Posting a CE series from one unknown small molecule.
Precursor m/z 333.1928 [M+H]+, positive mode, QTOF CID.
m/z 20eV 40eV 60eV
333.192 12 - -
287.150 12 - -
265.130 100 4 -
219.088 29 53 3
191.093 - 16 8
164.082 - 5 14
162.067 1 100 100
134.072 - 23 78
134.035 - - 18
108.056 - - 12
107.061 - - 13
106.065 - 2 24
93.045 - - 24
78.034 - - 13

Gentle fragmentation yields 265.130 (C12H17N4O3+) as the main ion, while stronger fragmentation makes 162.067 (C8H8N3O+) the main ion.
List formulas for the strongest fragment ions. 287.150 C15H19N4O2+; 265.130 C12H17N4O3+; 219.088 C10H11N4O2+; 191.093 C9H11N4O+; 164.082 C8H10N3O+; 162.067 C8H8N3O+; 134.072 C7H8N3+. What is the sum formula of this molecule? C17H24N4O3. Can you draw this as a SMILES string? CCOC(=O)c1c(C)nn2c(=O)cc(CN(C)C(C)C3CC3)[nH]c12.
